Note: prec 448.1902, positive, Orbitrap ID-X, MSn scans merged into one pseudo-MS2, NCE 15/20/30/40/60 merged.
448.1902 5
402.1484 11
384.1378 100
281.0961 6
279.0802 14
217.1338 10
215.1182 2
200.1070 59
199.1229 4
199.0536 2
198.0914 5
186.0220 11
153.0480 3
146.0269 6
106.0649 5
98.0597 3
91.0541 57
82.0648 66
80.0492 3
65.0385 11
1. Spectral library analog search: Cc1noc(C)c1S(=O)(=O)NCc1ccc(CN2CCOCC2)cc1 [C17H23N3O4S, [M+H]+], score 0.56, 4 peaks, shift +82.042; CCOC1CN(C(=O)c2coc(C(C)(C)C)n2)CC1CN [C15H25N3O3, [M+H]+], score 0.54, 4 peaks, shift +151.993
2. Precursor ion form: [M+H]+
3. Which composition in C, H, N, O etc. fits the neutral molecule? C22H29N3O5S
4. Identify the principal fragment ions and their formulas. 384.1378 C20H22N3O3S+, 200.1070 C13H14NO+, 82.0648 C5H8N+
5. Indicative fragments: 91.0541 = benzyl/tropylium
6. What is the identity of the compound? ETHYL 4-{[4-(BENZYLCARBAMOYL)PIPERIDIN-1-YL]SULFONYL}-2,5-DIMETHYL-1H-PYRROLE-3-CARBOXYLATE
7. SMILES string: CCOC(=O)c1c(C)[nH]c(C)c1S(=O)(=O)N1CCC(C(=O)NCc2ccccc2)CC1
